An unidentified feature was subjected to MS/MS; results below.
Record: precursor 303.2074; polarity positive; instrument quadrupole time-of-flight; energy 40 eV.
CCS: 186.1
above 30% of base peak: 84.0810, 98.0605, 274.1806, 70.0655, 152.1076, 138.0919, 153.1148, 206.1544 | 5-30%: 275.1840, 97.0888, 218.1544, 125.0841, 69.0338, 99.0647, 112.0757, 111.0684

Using [M+H]+, the arithmetic 303.2074 - 1.0073 gives 302.2001 Da for M.
Q: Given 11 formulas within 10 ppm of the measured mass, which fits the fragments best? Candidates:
C15H27FN2O3 -1.5 ppm, 87%
C18H26N2O2 +2.3 ppm, 95%
C11H23FN8O +7.4 ppm, 95%
C15H30N2O2S -8.9 ppm, 73%
Fragment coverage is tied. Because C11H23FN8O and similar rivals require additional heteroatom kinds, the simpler C18H26N2O2 is chosen (+2.3 ppm; RDBE 7).
Annotated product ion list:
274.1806 C17H24NO2+, loss of CH3N
153.1148 C9H15NO+, loss of C9H12NO
152.1076 C9H14NO+, loss of C9H13NO
138.0919 C8H12NO+, loss of C10H15NO
98.0605 C5H8NO+, loss of C13H19NO
84.0810 C5H10N+, loss of C13H17NO2; tetrahydropyridinium (piperidine type)
70.0655 C4H8N+, loss of C14H19NO2; pyrrolinium (proline/pyrrolidine immonium)
Structural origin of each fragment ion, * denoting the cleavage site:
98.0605 *C(=O)C1CCNC1
84.0810 *C1CCN(*)CC1
70.0655 *C1CCNC1
Conclusion: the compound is Cc1ccc(OC2CCN(C(=O)C3CCNC3)CC2)cc1C, formula C18H26N2O2.
Other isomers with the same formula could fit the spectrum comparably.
